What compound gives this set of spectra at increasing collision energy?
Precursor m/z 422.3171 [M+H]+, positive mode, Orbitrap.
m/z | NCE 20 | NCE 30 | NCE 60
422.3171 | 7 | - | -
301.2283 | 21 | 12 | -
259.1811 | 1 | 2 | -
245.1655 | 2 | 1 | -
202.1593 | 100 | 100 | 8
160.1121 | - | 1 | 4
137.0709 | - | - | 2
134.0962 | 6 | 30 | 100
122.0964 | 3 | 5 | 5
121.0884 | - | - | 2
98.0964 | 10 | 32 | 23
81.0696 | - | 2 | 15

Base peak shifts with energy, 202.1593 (C14H20N+) first, then 134.0962 (C9H12N+) at the top of the ramp.
Peak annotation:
301.2283 C19H29N2O+, 202.1593 C14H20N+, 134.0962 C9H12N+, 98.0964 C6H12N+, 81.0696 C6H9+
Elemental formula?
C27H39N3O
Structural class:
Benzenoids > Benzene and substituted derivatives > N-phenylureas
Give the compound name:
Nevanimibe
Annotation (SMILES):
C(NC(=O)Nc1c(C(C)C)cccc1C(C)C)C1(c2ccc(N(C)C)cc2)CCCC1
